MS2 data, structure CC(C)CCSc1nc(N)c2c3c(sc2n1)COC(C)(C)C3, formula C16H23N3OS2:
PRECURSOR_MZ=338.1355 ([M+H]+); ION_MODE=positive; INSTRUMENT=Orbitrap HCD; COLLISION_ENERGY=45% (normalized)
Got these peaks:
```text
mz:141.0147 int:0.02
mz:151.0324 int:0.26
mz:189.0479 int:0.04
mz:210.0156 int:0.90
mz:268.0574 int:1.00
mz:280.0940 int:0.31
mz:338.1355 int:0.18
```
